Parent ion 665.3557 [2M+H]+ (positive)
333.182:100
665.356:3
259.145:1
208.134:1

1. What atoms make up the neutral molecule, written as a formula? C18H24N2O4
2. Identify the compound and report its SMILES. CCOC(=O)C(Cc1ccc(C)cc1)NC(=O)C1CCCC(=O)N1
3. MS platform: Bruker timsTOF Pro 2
4. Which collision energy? 20 eV
5. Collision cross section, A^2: 247.8
